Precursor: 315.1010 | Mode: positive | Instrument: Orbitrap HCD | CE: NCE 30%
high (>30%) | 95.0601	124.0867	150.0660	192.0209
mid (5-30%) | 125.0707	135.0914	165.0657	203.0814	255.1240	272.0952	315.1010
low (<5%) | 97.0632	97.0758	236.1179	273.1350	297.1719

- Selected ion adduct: [M+H]+
- Identify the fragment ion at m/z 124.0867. C6H10N3+
- Give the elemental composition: C16H15ClN4O
- RDB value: 11
- Detected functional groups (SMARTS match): amide; benzene ring; indole; pyrazole; aryl chloride
- SMILES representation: n1(C)ncc2c1CN(C(=O)c1cc3cc(Cl)cc(C)c3[nH]1)C2
